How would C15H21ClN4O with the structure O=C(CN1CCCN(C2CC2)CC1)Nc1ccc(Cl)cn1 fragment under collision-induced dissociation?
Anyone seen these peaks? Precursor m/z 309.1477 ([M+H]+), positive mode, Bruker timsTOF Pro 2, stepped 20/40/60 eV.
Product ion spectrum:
peaks <- data.frame(mz = c(82.0651, 86.0963, 96.0807, 98.0966, 110.0966, 111.0925, 125.1078, 127.1232, 140.1310, 141.0217, 153.1391, 169.0174, 181.1339, 238.0746, 309.1480),
  intensity = c(140, 153, 188, 146, 204, 288, 143, 117, 347, 286, 532, 461, 227, 116, 999),
  label = c("C5H8N+", "C5H12N+", "C6H10N+", "C6H12N+", "C7H12N+", "C6H11N2+", "C7H13N2+", "C7H15N2+", "C8H16N2+", "C6H6ClN2+", "C9H17N2+", "C7H6ClN2O+", "C10H17N2O+", "C11H13ClN3O+", "C15H22ClN4O+"))
